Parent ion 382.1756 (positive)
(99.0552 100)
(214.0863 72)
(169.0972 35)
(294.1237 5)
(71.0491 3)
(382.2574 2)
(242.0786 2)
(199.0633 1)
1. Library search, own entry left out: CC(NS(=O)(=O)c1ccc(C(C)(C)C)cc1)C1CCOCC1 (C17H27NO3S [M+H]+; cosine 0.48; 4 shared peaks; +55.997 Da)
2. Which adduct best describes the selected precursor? [M+H]+
3. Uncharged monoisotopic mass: 381.1689
4. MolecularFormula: C21H23N3O4
5. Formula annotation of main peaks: 294.1237 C17H16N3O2+, 214.0863 C13H12NO2+, 169.0972 C8H13N2O2+, 99.0552 C4H7N2O+
6. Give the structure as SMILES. C(C)(C)C(=O)NN=C(C)CC(=O)Nc1cc2oc3ccccc3c2cc1OC
7. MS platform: Orbitrap ID-X
8. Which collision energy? NCE 20%
